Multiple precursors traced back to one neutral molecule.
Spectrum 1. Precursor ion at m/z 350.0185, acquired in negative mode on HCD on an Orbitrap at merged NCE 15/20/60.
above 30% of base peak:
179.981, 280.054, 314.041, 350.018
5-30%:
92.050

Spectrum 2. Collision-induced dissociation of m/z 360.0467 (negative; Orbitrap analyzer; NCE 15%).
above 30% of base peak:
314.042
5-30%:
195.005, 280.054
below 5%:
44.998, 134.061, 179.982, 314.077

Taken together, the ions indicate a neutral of 315.0491 from 350.0185 as [M+Cl]-, 315.0485 from 360.0467 as [M+HCOO]-.
Formula:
C15H13N3OS2
Annotate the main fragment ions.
from the [M+HCOO]- precursor, 314.042 C15H12N3OS2-, 195.005 C8H7N2S2-
Annotation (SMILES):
O=C(CSCc1ccc2nsnc2c1)Nc1ccccc1
